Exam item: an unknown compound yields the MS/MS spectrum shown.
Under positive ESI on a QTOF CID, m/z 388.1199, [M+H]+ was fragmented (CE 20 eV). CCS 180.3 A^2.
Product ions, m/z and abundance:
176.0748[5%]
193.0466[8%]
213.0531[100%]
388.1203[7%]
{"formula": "C18H20F3NO3S", "smiles": "O=C(C1CC1c1ccccc1C(F)(F)F)N(C1CC1)C1CCS(=O)(=O)C1"}
